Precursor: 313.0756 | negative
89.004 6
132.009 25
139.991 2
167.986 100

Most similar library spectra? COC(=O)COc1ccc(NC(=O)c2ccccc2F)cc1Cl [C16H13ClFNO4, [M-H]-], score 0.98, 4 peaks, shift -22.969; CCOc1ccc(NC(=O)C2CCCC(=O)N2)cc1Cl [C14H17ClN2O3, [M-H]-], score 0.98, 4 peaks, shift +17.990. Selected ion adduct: [M-H]-. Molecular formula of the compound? C17H15ClN2O2. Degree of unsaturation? 11. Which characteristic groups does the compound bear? amide, nitrile, benzene ring, aryl chloride. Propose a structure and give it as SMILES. O=C(Nc1ccc(OC(C)C)c(Cl)c1)c1ccc(C#N)cc1. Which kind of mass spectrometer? Bruker timsTOF Pro 2. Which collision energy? 60 eV. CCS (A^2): 177.4.
